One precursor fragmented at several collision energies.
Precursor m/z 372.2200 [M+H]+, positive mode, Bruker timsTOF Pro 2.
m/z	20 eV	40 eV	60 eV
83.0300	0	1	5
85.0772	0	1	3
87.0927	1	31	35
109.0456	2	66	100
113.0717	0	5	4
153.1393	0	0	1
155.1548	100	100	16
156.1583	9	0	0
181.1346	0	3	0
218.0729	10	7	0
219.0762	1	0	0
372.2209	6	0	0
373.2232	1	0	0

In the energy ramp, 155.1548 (C9H19N2+) starts as the base peak and 109.0456 (C7H6F+) ends as it.
formula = C20H26FN5O
smiles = O=C(Nc1ccnn1Cc1ccccc1F)N1CCN(C2CCCC2)CC1
